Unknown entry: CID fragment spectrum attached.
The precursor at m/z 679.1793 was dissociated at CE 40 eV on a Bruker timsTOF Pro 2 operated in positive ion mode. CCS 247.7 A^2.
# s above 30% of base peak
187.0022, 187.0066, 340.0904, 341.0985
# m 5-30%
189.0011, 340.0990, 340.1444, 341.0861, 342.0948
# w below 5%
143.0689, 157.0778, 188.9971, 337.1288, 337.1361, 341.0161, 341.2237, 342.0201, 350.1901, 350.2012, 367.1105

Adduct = [2M+H]+
Formula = C15H15F2N3O2S
Smiles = Cc1noc(C2CCN(C(=O)c3ccc(SC(F)F)cc3)C2)n1
Name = 5-(1-{4-[(difluoromethyl)sulfanyl]benzoyl}pyrrolidin-3-yl)-3-methyl-1,2,4-oxadiazole
